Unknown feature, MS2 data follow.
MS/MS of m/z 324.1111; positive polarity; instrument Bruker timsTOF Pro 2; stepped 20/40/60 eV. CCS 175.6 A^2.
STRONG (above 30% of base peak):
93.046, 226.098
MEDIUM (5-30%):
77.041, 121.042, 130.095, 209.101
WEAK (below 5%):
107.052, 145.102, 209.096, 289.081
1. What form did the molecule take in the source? [M+NH4]+
2. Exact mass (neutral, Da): 306.0787
3. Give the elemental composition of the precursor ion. C13H18N5O3S+
4. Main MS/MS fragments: 226.098 C13H12N3O+; 93.046 C5H5N2+
5. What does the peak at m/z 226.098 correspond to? C13H12N3O+
6. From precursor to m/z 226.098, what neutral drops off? H6N2O2S
7. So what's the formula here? C13H14N4O3S
8. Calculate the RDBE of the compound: 9
9. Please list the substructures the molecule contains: amide, sulfonamide, benzene ring
10. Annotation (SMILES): Cc1cnc(C(=O)Nc2ccc(CS(N)(=O)=O)cc2)cn1
